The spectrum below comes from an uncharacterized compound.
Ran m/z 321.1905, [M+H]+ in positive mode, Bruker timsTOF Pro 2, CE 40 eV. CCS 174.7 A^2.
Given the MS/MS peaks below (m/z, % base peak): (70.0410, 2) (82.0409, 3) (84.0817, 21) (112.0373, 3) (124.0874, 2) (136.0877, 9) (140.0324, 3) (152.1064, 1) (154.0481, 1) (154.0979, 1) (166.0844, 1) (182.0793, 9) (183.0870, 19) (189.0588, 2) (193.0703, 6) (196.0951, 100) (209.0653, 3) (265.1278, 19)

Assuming [M+H]+, what neutral mass results? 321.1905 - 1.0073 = 320.1832 Da.
Accurate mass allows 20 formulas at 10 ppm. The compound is C14H23F3N4O (+2.6 ppm, 4 rings plus double bonds).
Going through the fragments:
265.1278 C10H16F3N4O+, loss of butene (C4H8)
196.0951 C8H13F3NO+, loss of C6H11N3
193.0703 C6H8F3N4+, loss of C8H16O
182.0793 C7H11F3NO+, loss of C7H13N3
84.0817 C5H10N+, loss of C9H14F3N3O
Annotated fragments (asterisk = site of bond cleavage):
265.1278 *n1ncnc1CN1CC(C(F)(F)F)OC(C)(C)C1
196.0951 *CN1CC(C(F)(F)F)OC(C)(C)C1
182.0793 *N1CC(C(F)(F)F)OC(C)(C)C1
Structure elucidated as CC1(C)CN(Cc2ncnn2C(C)(C)C)CC(C(F)(F)F)O1; its formula is C14H23F3N4O.
